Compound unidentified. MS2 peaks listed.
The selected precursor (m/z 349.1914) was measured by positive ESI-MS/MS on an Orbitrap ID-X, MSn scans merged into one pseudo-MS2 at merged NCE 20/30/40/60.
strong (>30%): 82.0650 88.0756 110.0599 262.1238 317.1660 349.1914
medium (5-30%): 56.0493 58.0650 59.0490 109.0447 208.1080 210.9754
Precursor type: [M+H]+. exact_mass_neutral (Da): 348.1849. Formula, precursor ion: C19H26FN2O3+. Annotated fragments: 317.1660 C18H22FN2O2+; 110.0599 C6H8NO+; 88.0756 C4H10NO+. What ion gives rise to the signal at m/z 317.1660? C18H22FN2O2+. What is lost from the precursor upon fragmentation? CH4O (methanol) to 317.1660. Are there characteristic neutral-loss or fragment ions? 109.0447 = fluorobenzyl. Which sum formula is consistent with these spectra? C19H25FN2O3. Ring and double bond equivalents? 8. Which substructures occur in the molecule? amide, lactam, methoxy, benzene ring, pyrrolidine, aryl fluoride. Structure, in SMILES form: COCCN1CC(C(=O)N2CCCC2Cc2cccc(F)c2)CC1=O.
